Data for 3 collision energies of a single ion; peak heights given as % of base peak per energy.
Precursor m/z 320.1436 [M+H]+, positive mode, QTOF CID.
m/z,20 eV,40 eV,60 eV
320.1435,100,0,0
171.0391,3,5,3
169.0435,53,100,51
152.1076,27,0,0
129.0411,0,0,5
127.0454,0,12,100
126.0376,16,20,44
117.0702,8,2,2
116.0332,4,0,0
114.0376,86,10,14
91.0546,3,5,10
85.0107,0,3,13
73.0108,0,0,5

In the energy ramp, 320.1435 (C16H22N3O2S+) starts as the base peak and 127.0454 (C6H9NS+) ends as it.
1. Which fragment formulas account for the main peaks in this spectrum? 169.0435 C7H9N2OS+; 152.1076 C9H14NO+; 127.0454 C6H9NS+; 126.0376 C6H8NS+; 114.0376 C5H8NS+
2. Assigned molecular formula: C16H21N3O2S
3. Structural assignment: Cc1nc(C)c(CNC(=O)NC(CO)Cc2ccccc2)s1
